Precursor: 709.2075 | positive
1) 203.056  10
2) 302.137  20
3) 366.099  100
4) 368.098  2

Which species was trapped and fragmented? [2M+Na]+. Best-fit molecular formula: C15H21NO6S. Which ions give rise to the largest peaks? 366.099 C15H21NNaO6S+. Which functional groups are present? ester; methoxy; aniline nitrogen; sulfonamide; benzene ring. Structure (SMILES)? COC(=O)c1cccc(OC)c1NS(=O)(=O)CC1CCCCO1. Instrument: Bruker timsTOF Pro 2. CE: 40 eV. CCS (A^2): 247.0.
